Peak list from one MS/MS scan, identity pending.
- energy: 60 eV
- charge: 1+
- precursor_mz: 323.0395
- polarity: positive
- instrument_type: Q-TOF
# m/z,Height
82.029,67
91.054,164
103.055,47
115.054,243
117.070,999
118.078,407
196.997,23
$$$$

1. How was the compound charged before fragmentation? [M+H]+
2. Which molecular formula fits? C14H15BrN2O2
3. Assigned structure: Cc1c(Br)cccc1CCNC(=O)Cc1ccon1
